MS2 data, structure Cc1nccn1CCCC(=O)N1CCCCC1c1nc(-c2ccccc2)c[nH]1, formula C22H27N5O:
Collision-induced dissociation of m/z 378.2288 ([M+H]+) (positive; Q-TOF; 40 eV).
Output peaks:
# high
211.123
# mid
296.176 138.092
# low
279.150 157.076 159.092
